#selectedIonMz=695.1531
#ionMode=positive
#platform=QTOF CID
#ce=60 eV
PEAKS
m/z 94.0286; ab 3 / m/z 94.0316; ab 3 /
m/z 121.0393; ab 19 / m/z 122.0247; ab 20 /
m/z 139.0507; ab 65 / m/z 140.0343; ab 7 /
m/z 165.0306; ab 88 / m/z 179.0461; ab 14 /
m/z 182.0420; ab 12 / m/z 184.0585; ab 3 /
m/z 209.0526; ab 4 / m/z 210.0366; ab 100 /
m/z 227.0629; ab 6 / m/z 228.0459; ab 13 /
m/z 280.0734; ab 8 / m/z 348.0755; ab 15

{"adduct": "[2M+H]+", "formula": "C16H11F2N3O4", "groups": "amide; benzene ring; pyridine", "smiles": "O=C(Nc1cc(-c2ccc(OC(F)F)cc2)no1)c1cc[nH]c(=O)c1"}
